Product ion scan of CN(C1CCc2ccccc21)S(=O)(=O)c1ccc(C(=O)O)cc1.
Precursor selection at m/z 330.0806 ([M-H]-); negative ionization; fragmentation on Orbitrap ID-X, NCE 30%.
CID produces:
63.9620 8 O2S-
64.9698 3 HO2S-
139.9932 21 C6H4O2S-
141.0009 100 C6H5O2S-
169.0197 3 C7H7NO2S-
170.0275 24 C7H8NO2S-
210.0586 25 C10H12NO2S-
286.0901 10 C16H16NO2S-
330.0802 3 C17H16NO4S-
